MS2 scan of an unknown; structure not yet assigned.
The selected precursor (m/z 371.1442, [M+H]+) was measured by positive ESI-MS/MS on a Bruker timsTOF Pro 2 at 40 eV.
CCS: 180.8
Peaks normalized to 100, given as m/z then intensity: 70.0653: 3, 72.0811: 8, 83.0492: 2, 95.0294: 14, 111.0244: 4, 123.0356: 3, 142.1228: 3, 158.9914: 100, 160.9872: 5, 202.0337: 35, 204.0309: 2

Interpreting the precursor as [M+H]+ gives M = 371.1442 - 1.0073, i.e. 370.1369 Da.
Elemental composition C17H23FN2O4S (+1.8 ppm, RDBE 7), picked from 105 formulas within 10 ppm.
Can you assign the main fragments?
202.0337 C8H9FNO2S+, loss of C9H15NO2
158.9914 C6H4FO2S+, loss of C11H20N2O2
95.0294 C6H4F+, loss of C11H20N2O4S
72.0811 C4H10N+, loss of C13H14FNO4S
70.0653 C4H8N+, loss of C13H16FNO4S
Fragment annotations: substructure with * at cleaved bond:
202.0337 *C(C)NS(=O)(=O)c1ccccc1F
158.9914 *S(=O)(=O)c1ccccc1F
95.0294 *c1ccccc1F
72.0811 *CN(*)C1CC1
The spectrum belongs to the C17H23FN2O4S compound CC(NS(=O)(=O)c1ccccc1F)C(=O)N(CC1CCOC1)C1CC1.
